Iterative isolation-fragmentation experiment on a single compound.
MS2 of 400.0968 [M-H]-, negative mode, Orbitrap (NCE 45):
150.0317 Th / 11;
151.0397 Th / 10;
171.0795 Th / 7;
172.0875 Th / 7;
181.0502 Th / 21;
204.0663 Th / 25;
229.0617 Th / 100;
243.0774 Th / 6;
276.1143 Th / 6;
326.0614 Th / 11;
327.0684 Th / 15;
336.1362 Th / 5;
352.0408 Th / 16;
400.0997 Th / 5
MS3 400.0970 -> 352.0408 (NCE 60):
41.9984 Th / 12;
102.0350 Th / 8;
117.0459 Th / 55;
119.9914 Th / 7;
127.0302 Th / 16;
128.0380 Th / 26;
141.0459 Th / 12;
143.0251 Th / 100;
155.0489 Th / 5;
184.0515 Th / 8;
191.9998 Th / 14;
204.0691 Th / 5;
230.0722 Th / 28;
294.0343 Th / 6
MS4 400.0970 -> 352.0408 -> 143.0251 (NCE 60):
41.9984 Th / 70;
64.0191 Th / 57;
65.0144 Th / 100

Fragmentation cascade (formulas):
C19H18N3O5S- -(C2H8O)-> C17H10N3O4S-
{"formula": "C19H19N3O5S", "smiles": "COC(=O)c1ccc(S(=O)(=O)Nc2cc(C)nn2-c2ccccc2)cc1OC"}
